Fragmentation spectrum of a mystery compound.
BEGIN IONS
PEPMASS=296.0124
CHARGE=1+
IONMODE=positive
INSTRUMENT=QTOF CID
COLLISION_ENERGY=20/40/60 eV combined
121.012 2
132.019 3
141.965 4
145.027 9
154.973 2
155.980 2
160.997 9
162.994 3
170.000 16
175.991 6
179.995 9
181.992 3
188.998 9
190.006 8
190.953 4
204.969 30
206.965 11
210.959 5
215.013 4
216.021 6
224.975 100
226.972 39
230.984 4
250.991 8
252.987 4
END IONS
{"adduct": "[M+H]+", "neutral_mass": "295.0045", "precursor_ion": "C11H10ClF3NOS+", "fragments": "250.991 C10H7ClF3S+; 224.975 C8H5ClF3S+; 216.021 C10H7F3S+; 210.959 C7H3ClF3S+; 204.969 C8H4ClF2S+; 188.998 C8H4F3S+; 179.995 C7H4ClF3+; 145.027 C7H4F3+", "formula": "C11H9ClF3NOS", "rdbe": "6", "groups": "nitrile, benzene ring, trifluoromethyl, aryl chloride", "smiles": "N#CCCCS(=O)c1ccc(Cl)c(C(F)(F)F)c1"}
